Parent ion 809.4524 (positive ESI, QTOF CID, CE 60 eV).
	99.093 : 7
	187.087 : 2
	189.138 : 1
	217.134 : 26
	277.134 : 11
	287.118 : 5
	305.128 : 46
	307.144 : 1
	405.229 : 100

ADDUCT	[2M+H]+
NEUTRAL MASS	404.2212
FORMULA	C24H28N4O2
PRECURSOR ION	C48H57N8O4+
FRAGMENTS	405.229 C24H29N4O2+, 305.128 C19H17N2O2+, 287.118 C19H15N2O+, 277.134 C18H17N2O+, 217.134 C13H17N2O+, 99.093 C5H11N2+
RDBE	13
NAME	1'-{4-[(4-methylpiperazin-1-yl)methyl]benzoyl}-1,2-dihydrospiro[indole-3,3'-pyrrolidin]-2-one
SMILES	CN1CCN(Cc2ccc(C(=O)N3CCC4(C3)C(=O)Nc3ccccc34)cc2)CC1
